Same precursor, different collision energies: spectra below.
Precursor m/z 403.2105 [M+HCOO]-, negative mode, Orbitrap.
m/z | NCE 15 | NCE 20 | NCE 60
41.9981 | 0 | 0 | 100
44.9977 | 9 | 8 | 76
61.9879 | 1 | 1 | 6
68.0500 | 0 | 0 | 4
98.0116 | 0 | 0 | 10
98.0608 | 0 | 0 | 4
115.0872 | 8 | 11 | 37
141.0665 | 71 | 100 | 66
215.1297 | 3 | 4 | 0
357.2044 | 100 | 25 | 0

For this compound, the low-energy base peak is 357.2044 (C18H25N6O2-) and the high-energy base peak is 41.9981 (CNO-).
1. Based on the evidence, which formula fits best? C18H26N6O2
2. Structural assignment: CCCc1c(NC(=O)NC(CCC)C(N)=O)cnn1-c1cc(C)ccn1
3. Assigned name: (2S)-2-({[1-(4-methylpyridin-2-yl)-5-propyl-1H-pyrazol-4-yl]carbamoyl}amino)pentanamide
